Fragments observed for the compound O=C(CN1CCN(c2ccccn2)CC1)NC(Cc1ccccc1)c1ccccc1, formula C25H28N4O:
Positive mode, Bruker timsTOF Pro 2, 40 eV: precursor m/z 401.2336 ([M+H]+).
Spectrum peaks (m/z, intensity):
strong (>30%): 121.0764 147.0922 176.1188 181.1019
medium (5-30%): 82.0653 95.0605 103.0543 165.0702 166.0781
weak (<5%): 78.0339 119.0606 145.0761 153.0703 161.0954 179.0859
